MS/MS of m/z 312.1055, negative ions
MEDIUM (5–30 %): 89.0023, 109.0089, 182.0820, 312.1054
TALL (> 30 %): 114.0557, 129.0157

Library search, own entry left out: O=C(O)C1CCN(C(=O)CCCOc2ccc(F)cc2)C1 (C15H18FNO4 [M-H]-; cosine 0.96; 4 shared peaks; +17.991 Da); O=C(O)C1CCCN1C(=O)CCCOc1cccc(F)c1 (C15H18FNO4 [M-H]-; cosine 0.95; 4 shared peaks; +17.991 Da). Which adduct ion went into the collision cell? [M-H]-. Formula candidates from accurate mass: C15H17F2NO4 (+0.7 ppm), C13H19F4NOS (+1.4 ppm), C12H24ClNO4S (+4.2 ppm), C14H15N7S (+5.8 ppm); 40 CHNOPSFCl formulas within 10 ppm. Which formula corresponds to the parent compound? C15H17F2NO4. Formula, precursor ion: C15H16F2NO4-. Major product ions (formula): 129.0157 C6H3F2O-; 114.0557 C5H8NO2-; 89.0023 C6HO-. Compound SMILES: O=C(O)C1CCCN1C(=O)CCCOc1ccc(F)cc1F. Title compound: 1-[4-(2,4-difluorophenoxy)butanoyl]pyrrolidine-2-carboxylic acid. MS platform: Bruker timsTOF Pro 2. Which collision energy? 20/40/60 eV combined. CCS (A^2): 170.2.
